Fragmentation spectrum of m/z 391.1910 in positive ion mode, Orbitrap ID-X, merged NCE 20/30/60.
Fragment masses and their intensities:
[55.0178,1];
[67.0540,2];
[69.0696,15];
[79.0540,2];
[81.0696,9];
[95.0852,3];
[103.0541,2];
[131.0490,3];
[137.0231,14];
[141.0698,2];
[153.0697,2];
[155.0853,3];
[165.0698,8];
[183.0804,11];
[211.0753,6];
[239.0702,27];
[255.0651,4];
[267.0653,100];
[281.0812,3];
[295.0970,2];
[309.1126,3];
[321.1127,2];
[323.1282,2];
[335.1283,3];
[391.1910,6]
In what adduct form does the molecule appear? [M+H]+
Which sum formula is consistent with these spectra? C25H26O4
Best-matching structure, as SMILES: CC(C)=CCCC(C)=CCc1cc(-c2coc3cc(O)ccc3c2=O)ccc1O
Which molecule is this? Corylifol A
